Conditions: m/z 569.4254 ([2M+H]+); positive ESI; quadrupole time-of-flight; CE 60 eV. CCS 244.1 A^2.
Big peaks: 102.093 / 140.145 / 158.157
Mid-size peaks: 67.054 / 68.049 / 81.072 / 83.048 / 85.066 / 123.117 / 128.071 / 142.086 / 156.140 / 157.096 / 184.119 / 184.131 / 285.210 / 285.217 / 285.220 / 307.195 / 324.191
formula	C15H28N2O3
fragments	140.145 C9H18N+, 102.093 C5H12NO+, 83.048 C5H7O+
smiles	C(NC(=O)NCC1CCOC1)C1CCOC1C(C)(C)C
